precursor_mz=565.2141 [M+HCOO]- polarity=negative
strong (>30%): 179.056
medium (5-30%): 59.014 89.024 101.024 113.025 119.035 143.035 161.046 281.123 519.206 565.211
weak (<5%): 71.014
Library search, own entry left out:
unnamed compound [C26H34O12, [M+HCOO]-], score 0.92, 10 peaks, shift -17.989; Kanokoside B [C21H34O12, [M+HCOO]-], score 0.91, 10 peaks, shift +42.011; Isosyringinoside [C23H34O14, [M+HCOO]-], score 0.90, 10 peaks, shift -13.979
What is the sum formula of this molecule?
C23H36O13
Annotate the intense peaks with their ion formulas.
519.206 C23H35O13-; 179.056 C6H11O6-; 161.046 C6H9O5-; 143.035 C6H7O4-; 119.035 C4H7O4-; 113.025 C5H5O3-; 89.024 C3H5O3-; 59.014 C2H3O2-
Neutral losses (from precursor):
CH2O2 (formic acid from the adduct) to 519.206
What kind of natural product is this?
Terpenoids / Monoterpenoids / Iridoids monoterpenoids
functional_groups:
ester; alcohol; glycoside
Resolved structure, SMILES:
CC(=O)OCC1(O)C(O)CC2C(COC3OC(CO)C(O)C(O)C3O)=COC(OC(=O)CC(C)C)C21
Where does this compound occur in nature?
Viburnum suspensum
Which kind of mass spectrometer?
Orbitrap ID-X
CE:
NCE 15%
